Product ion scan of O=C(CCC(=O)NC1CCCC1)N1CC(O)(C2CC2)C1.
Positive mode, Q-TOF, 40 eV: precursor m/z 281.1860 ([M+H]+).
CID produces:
strong (>30%): 100.0402 [C4H6NO2+] 84.0446 [C4H6NO+]
medium (5-30%): 112.0398 [C5H6NO2+] 196.0978 [C10H14NO3+] 72.0447 [C3H6NO+] 168.1036 [C9H14NO2+] 96.0811 [C6H10N+] 97.0653 [C6H9O+] 69.0702 [C5H9+] 82.0288 [C4H4NO+] 79.0546 [C6H7+] 114.0923 [C6H12NO+]
